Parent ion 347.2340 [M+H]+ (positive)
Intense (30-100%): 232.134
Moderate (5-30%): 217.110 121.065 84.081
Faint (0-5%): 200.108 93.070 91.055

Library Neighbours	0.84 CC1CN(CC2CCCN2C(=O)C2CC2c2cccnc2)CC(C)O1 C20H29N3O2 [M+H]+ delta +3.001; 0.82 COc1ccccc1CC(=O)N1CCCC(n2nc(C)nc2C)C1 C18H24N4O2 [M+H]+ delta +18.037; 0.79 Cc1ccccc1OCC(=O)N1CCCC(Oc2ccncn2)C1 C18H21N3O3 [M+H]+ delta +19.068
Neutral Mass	346.2256
Formula	C20H30N2O3
Fragments	232.134 C14H18NO2+, 217.110 C13H15NO2+, 121.065 C8H9O+, 91.055 C7H7+, 84.081 C5H10N+
Smiles	COc1ccccc1CC(=O)N1CCCC1CN1CC(C)OC(C)C1
Instrument	Bruker timsTOF Pro 2
Collision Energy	40 eV
Ccs	182.3
